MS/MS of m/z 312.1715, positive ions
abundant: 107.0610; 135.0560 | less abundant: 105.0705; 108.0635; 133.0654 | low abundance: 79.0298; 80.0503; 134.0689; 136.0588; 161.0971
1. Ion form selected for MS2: [M+H]+
2. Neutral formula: C18H21N3O2
3. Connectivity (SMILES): CCOc1ccc(C2CC2NC(=O)CCc2ncccn2)cc1
4. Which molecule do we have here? N-[(1R,2S)-2-(4-ethoxyphenyl)cyclopropyl]-3-(pyrimidin-2-yl)propanamide
5. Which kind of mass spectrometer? Bruker timsTOF Pro 2
6. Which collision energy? 40 eV
7. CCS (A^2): 184.3
